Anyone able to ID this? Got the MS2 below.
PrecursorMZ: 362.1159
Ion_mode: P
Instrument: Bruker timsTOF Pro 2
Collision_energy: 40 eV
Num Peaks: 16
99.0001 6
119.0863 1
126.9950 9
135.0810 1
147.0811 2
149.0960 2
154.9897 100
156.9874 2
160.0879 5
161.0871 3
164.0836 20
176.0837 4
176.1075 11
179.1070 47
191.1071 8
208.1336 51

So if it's [M+H]+, the molecule itself is 362.1159 - 1.0073 = 361.1086 Da.
97 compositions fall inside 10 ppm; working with C19H20ClNO4 (+1.5 ppm; RDBE 10).
Sub-formulas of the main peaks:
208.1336 C12H18NO2+, loss of C7H3ClO2
191.1071 C12H15O2+, loss of C7H6ClNO2
179.1070 C11H15O2+, loss of C8H6ClNO2
176.1075 C11H14NO+, loss of C8H7ClO3
154.9897 C7H4ClO2+, loss of C12H17NO2
126.9950 C6H4ClO+, loss of C13H17NO3
99.0001 C5H4Cl+, loss of C14H17NO4
For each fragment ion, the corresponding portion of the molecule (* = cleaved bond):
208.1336 *N1CCc2cc(OC)c(OC)cc2CC1
191.1071 *CCc1cc(OC)c(OC)cc1CC*
154.9897 *C(=O)c1cc(Cl)ccc1O
126.9950 *c1cc(Cl)ccc1O
The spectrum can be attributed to 4-chloro-2-(7,8-dimethoxy-2,3,4,5-tetrahydro-1H-3-benzazepine-3-carbonyl)phenol, C19H20ClNO4, COc1cc2c(cc1OC)CCN(C(=O)c1cc(Cl)ccc1O)CC2.
